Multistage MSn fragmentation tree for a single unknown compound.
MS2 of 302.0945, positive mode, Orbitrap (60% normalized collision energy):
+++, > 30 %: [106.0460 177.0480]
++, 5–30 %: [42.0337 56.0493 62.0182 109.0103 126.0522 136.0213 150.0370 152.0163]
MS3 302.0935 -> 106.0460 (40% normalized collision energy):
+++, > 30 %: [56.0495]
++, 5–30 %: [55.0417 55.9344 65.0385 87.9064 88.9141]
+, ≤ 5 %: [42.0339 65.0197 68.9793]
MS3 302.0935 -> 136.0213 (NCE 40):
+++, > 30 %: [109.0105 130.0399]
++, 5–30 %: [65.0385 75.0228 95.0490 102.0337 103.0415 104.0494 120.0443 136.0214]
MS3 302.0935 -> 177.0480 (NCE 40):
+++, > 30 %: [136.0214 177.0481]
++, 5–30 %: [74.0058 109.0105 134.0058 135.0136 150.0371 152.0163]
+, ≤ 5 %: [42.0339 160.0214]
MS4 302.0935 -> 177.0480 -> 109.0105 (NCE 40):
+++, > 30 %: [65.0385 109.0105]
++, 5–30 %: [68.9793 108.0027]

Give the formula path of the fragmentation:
C13H15F3N3S+ -(C9H9FN2S)-> C4H6F2N+
C13H15F3N3S+ -(C6H9F3N2)-> C7H6NS+
C13H15F3N3S+ -(C4H6F3N)-> C9H9N2S+
Question: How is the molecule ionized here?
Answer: [M+H]+
Question: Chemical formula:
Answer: C13H14F3N3S
Question: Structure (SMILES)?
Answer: FC(F)(F)CN1CCN(c2nsc3ccccc23)CC1
